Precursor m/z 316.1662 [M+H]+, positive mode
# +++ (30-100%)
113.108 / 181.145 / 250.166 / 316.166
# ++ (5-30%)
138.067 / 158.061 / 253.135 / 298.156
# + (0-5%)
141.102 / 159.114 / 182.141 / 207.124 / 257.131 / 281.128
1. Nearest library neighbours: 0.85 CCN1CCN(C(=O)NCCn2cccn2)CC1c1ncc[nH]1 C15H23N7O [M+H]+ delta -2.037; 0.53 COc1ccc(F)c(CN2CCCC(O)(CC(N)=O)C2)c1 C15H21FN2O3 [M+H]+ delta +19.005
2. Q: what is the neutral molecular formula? C17H21N3O3
3. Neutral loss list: H2O (water) to 298.156
4. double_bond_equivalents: 9
5. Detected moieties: amide; alcohol; tertiary amine; benzene ring; pyridine; piperidine
6. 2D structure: NC(=O)CC1(O)CCCN(Cc2cc3ccccc3[nH]c2=O)C1
7. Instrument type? Bruker timsTOF Pro 2
8. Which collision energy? 20 eV
9. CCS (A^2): 172.6
